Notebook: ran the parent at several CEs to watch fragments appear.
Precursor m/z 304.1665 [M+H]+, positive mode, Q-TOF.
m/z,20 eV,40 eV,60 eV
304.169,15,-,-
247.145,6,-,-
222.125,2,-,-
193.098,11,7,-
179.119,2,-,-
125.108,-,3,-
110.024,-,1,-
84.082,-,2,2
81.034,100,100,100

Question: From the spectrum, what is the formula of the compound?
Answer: C16H21N3O3
Question: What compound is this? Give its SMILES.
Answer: O=C(c1c(C)nc(C(C)(C)C)[nH]c1=O)N(C)Cc1ccco1
